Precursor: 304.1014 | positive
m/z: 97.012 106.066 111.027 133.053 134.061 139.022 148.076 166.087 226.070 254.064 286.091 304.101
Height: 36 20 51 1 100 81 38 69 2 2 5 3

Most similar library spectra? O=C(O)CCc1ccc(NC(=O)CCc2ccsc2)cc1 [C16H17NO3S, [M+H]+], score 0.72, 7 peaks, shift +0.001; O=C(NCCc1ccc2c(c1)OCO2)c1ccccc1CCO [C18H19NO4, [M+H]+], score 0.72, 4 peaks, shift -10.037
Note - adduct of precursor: [M+H]+
Neutral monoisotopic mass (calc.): 303.0929
So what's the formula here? C16H17NO3S
The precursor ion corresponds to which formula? C16H18NO3S+
Which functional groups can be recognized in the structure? ester, amide, methoxy, benzene ring, thiophene
What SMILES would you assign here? COC(=O)Cc1ccccc1NC(=O)CCc1ccsc1
Identify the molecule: methyl 2-{2-[3-(thiophen-3-yl)propanamido]phenyl}acetate
MS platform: Bruker timsTOF Pro 2
Collision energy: 20 eV
